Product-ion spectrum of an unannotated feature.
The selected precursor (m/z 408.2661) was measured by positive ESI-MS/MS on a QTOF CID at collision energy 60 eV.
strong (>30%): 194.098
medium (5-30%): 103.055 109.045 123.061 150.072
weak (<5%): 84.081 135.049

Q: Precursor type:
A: [M+H]+
Q: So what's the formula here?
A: C22H34FN3O3
Q: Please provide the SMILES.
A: COC1CCN(C(C)(C)CNC(=O)C(c2cccc(F)c2)N2CCOCC2)CC1
